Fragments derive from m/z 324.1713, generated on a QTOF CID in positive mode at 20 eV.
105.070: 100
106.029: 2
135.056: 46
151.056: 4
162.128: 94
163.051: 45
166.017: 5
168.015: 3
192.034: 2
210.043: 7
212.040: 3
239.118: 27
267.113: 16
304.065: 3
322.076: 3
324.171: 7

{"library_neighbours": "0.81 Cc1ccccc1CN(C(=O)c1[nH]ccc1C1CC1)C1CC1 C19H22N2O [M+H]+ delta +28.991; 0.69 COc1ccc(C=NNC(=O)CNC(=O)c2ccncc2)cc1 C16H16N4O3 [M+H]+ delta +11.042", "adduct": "[M+H]+", "neutral_mass": "323.1634", "formula": "C19H21N3O2", "smiles": "Cc1cccc(CN(C(=O)CNC(=O)c2ccccn2)C2CC2)c1"}
